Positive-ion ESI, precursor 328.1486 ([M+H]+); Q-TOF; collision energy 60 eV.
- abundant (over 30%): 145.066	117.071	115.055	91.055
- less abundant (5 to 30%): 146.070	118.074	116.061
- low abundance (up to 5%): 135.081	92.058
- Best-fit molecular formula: C18H21N3OS
- Which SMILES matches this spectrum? O=C(Nc1nc(C2CCNCC2)cs1)c1ccc2c(c1)CCC2
- Putative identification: N-[4-(piperidin-4-yl)-1,3-thiazol-2-yl]-2,3-dihydro-1H-indene-5-carboxamide
